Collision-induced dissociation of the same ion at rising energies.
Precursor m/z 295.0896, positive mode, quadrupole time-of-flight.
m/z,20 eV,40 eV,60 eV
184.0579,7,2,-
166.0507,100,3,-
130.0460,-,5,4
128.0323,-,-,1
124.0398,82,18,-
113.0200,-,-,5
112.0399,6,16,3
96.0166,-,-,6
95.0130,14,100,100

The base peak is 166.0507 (C8H8NO3+) when the collision energy is low and 95.0130 (C5H3O2+) when it is high.
1. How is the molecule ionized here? [M+H]+
2. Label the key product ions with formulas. 166.0507 C8H8NO3+; 124.0398 C6H6NO2+; 95.0130 C5H3O2+
3. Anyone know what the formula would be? C14H12F2N2O3
4. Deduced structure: O=C(CCNC(=O)c1ccco1)Nc1ccc(F)c(F)c1
